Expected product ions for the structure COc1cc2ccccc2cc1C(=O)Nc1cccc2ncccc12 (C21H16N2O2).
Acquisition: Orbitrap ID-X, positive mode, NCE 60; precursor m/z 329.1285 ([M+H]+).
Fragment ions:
[128.0617 | 3; 129.0695 | 14; 142.0411 | 5; 144.0679 | 16; 145.0644 | 11; 146.0597 | 10; 155.0600 | 17; 171.0551 | 29; 185.0595 | 100; 313.0974 | 3; 314.1052 | 5]
